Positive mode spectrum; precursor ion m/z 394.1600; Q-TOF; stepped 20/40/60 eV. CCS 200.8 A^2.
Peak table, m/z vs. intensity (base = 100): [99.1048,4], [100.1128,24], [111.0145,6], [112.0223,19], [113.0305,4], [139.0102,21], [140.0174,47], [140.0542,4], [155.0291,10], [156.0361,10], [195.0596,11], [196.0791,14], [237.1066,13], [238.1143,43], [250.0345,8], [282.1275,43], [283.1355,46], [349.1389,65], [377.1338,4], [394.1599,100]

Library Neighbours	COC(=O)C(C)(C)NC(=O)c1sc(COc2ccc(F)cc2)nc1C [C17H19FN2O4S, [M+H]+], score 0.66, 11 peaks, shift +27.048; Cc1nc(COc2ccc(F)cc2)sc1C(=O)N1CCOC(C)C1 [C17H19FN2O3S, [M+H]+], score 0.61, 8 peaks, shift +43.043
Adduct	[M+H]+
Neutral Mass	393.1522
Formula	C19H24FN3O3S
Fragments	377.1338 C19H22FN2O3S+, 349.1389 C18H22FN2O2S+, 282.1275 C13H20N3O2S+, 250.0345 C12H9FNO2S+, 100.1128 C6H14N+
Groups	amide, benzene ring, thiazole, aryl fluoride
Smiles	N(C(=O)c1sc(COc2ccc(F)cc2)nc1C)C(CC)(C(N)=O)C(C)C
